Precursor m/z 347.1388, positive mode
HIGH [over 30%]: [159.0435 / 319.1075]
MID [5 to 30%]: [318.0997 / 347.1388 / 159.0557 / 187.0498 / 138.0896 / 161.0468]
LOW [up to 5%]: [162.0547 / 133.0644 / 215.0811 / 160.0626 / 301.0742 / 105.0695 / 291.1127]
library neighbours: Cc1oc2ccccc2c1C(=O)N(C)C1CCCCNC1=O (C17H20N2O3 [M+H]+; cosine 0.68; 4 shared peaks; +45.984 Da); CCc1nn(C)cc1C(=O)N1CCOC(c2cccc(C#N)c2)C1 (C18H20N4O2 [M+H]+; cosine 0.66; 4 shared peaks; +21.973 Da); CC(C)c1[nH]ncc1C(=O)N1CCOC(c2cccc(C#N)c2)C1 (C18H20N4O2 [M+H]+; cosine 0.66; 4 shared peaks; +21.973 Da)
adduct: [M+H]+
formula: C21H18N2O3
precursor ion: C21H19N2O3+
neutral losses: C2H4 (ethylene) to 319.1075
name: N-(8-ethoxyquinolin-5-yl)-3-methyl-1-benzofuran-2-carboxamide
smiles: c1ccc2c(NC(=O)c3oc4ccccc4c3C)ccc(OCC)c2n1
instrument: Orbitrap ID-X
collision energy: 45% (normalized)
